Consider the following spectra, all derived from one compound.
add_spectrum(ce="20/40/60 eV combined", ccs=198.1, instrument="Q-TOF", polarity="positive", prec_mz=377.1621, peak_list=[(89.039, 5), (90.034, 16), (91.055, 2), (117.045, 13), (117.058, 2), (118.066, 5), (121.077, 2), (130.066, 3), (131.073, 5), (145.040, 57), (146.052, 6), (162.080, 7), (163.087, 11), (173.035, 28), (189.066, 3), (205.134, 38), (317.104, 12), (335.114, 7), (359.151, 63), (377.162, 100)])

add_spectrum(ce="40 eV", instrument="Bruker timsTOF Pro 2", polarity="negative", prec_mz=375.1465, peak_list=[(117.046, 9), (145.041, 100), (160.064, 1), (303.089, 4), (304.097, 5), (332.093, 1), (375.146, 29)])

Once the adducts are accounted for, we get 376.1548 from 377.1621 as [M+H]+, 376.1538 from 375.1465 as [M-H]-.
Based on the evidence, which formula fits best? C21H20N4O3
Formula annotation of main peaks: from the [M+H]+ precursor, 359.151 C21H19N4O2+; 205.134 C12H17N2O+; 173.035 C9H5N2O2+; 145.040 C8H5N2O+; 90.034 C6H4N+
Proposed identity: 4-oxo-N-(2-oxo-1-propyl-1,2,3,4-tetrahydroquinolin-6-yl)-1,4-dihydrocinnoline-3-carboxamide
Elucidated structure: CCCN1C(=O)CCc2cc(NC(=O)c3n[nH]c4ccccc4c3=O)ccc21
